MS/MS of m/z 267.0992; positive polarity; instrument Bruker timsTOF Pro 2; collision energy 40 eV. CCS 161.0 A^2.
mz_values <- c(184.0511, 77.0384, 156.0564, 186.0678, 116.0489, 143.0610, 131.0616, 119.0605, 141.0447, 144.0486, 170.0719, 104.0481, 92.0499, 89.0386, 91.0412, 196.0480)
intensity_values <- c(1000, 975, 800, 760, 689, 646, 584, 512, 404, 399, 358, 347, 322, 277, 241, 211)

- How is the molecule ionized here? [M+H]+
- Which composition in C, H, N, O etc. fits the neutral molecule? C13H10N6O
- Inferred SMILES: N#CCCn1nnc2c(cnn2-c2ccccc2)c1=O
- Name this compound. 3-{4-oxo-7-phenyl-3H,4H,7H-pyrazolo[3,4-d][1,2,3]triazin-3-yl}propanenitrile
